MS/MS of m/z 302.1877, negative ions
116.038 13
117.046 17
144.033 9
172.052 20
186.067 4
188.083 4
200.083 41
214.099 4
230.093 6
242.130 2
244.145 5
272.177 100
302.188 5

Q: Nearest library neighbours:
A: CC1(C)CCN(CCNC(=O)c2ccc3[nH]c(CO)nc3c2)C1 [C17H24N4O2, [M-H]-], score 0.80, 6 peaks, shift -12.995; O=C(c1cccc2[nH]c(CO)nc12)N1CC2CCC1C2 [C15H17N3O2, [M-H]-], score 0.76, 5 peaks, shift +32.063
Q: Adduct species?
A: [M-H]-
Q: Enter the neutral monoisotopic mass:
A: 303.1947
Q: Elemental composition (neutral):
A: C17H25N3O2
Q: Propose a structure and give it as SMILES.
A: CCC(CC)CN(CC)C(=O)c1ccc2[nH]c(CO)nc2c1
Q: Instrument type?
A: Bruker timsTOF Pro 2
Q: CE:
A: 40 eV
Q: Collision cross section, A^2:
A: 180.4
